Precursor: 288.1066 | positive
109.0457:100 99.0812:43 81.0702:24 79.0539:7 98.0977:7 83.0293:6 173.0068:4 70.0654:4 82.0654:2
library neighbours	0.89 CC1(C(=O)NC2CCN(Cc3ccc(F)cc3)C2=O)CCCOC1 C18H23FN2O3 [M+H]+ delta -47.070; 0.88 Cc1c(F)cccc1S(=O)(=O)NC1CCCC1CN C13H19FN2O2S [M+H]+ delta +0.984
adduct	[M+H]+
candidate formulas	C13H18FNO3S (+0.6 ppm), C7H18ClN5O5 (-1.1 ppm), C10H17ClF3N3O (-6.6 ppm), C12H21Cl2F2N (-9.0 ppm); 31 CHNOPSFCl formulas within 10 ppm
formula	C13H18FNO3S
precursor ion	C13H19FNO3S+
fragments	109.0457 C7H6F+, 99.0812 C6H11O+, 98.0977 C6H12N+, 81.0702 C6H9+, 79.0539 C6H7+
smiles	Cc1cc(F)ccc1S(=O)(=O)NC(C)C1CCCO1
instrument	Bruker timsTOF Pro 2
collision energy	40 eV
ccs	157.5
